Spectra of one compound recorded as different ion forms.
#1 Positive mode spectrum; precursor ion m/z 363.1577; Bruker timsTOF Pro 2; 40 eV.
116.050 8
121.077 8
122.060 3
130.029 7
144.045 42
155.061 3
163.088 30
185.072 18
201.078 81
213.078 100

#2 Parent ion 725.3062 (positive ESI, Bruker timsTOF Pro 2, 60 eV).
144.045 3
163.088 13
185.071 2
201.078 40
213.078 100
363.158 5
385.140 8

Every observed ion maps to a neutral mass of 362.1504 from 363.1577 as [M+H]+; 362.1495 from 725.3062 as [2M+H]+.
- Molecular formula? C19H18N6O2
- Annotated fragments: from the [M+H]+ precursor, 213.078 C11H9N4O+; 201.078 C10H9N4O+; 163.088 C9H11N2O+; 144.045 C9H6NO+; 121.077 C7H9N2+
- Top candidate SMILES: CC(=O)Nc1ccc(NCc2nnc3n(C)c(=O)c4ccccc4n23)cc1
- Substance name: N-{4-[({4-methyl-5-oxo-4H,5H-[1,2,4]triazolo[4,3-a]quinazolin-1-yl}methyl)amino]phenyl}acetamide
